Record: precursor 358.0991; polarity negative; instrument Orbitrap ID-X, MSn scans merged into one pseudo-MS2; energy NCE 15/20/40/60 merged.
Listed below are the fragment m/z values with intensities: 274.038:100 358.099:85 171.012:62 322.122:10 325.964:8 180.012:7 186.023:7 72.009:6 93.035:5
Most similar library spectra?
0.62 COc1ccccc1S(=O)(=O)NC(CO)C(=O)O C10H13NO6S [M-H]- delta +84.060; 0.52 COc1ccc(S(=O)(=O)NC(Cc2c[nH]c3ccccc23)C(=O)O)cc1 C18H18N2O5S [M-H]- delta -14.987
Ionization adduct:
[M+Cl]-
Which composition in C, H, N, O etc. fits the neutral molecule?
C15H21N3O3S
What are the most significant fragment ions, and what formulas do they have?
322.122 C15H20N3O3S-; 93.035 C6H5O-; 72.009 C2H2NO2-
Canonical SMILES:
NC(=O)C1(O)CCN(C(=O)c2scnc2C2CCCC2)CC1
